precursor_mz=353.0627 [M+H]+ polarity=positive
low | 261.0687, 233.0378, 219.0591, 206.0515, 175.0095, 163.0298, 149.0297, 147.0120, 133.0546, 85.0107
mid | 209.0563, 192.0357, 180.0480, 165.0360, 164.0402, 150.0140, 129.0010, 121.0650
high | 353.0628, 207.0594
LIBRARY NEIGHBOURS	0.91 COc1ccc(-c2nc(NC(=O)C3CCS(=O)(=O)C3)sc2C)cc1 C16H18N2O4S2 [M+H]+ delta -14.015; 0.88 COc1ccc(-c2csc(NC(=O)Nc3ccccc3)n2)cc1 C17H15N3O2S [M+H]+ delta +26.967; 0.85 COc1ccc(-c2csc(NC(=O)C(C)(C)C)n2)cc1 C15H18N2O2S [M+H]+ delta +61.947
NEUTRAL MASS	352.0551
CANDIDATE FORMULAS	C14H16Cl2F2N2O2 (-0.8 ppm), C15H16N2O4S2 (+0.8 ppm), C12H17O10P (-1.4 ppm), C10H22FO6PS2 (-7.2 ppm); 138 CHNOPSFCl formulas within 10 ppm
FORMULA	C15H16N2O4S2
PRECURSOR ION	C15H17N2O4S2+
FRAGMENTS	219.0591 C11H11N2OS+; 207.0594 C10H11N2OS+; 192.0357 C9H8N2OS+; 164.0402 C8H8N2S+; 129.0010 C5H5O2S+
GROUPS	amide; sulfone; methoxy; benzene ring; thiazole
SMILES	COc1ccc(-c2csc(NC(=O)C3CCS(=O)(=O)C3)n2)cc1
INSTRUMENT	Bruker timsTOF Pro 2
COLLISION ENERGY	stepped 20/40/60 eV
CCS	182.0
